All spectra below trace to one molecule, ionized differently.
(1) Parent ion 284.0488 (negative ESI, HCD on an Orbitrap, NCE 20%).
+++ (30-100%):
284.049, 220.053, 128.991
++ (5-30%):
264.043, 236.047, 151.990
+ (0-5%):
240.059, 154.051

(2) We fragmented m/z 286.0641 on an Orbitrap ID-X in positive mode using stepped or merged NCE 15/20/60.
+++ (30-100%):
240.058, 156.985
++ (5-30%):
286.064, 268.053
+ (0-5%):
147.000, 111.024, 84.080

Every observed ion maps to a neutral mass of 285.0561 from 284.0488 as [M-H]-, 285.0568 from 286.0641 as [M+H]+.
formula	C13H13ClFNO3
fragments	from the [M+H]+ precursor, 268.053 C13H12ClFNO2+, 240.058 C12H12ClFNO+, 156.985 C7H3ClFO+
smiles	O=C(NC1(C(=O)O)CCCC1)c1cc(Cl)ccc1F
